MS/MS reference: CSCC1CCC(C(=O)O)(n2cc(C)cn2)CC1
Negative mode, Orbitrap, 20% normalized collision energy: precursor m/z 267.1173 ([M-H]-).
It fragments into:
mass, abundance
46.996, 25
81.045, 30
207.095, 4
223.127, 10
267.117, 100
